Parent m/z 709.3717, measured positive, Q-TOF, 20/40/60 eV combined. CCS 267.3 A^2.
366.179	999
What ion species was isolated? [2M+Na]+. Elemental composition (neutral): C19H25N3O3. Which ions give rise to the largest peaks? 366.179 C19H25N3NaO3+.
